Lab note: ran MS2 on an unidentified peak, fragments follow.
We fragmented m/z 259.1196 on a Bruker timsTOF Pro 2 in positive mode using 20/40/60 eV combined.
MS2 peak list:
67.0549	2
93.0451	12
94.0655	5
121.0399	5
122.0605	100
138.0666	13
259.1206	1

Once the [M+H]+ adduct is accounted for, M = 259.1196 - 1.0073 = 258.1123 Da.
Candidates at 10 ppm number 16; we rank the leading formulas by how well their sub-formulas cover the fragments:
C10H15FN4O3 -1.9 ppm, 100%
C13H14N4O2 +2.5 ppm, 100%
C8H15ClN8 +5.8 ppm, 100%
No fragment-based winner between C13H14N4O2 and C8H15ClN8; C13H14N4O2 is assigned (+2.5 ppm, RDBE 9).
Explained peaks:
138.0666 C6H8N3O+, loss of C7H7NO
122.0605 C7H8NO+, loss of C6H7N3O
121.0399 C6H5N2O+, loss of C7H10N2O
94.0655 C6H8N+, loss of C7H7N3O2
93.0451 C5H5N2+, loss of C8H10N2O2
Which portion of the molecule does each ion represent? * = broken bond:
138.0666 *Nc1cccc(C(N)=O)n1
122.0605 *C(=O)c1cc(C)[nH]c1C
121.0399 *c1cccc(C(N)=O)n1
94.0655 *c1cc(C)[nH]c1C
Answer: C13H14N4O2, Cc1cc(C(=O)Nc2cccc(C(N)=O)n2)c(C)[nH]1
